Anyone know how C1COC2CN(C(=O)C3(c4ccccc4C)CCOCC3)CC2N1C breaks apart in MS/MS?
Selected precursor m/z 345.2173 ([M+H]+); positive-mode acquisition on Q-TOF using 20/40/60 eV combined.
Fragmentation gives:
tall [>30%]: 345.218 [C20H29N2O3+], 175.112 [C12H15O+], 131.086 [C10H11+], 105.071 [C8H9+], 119.086 [C9H11+]
medium [5-30%]: 117.071 [C9H9+], 145.102 [C11H13+], 157.102 [C12H13+], 142.078 [C11H10+], 91.055 [C7H7+], 115.055 [C9H7+], 143.119 [C7H15N2O+]
Collision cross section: 184.9
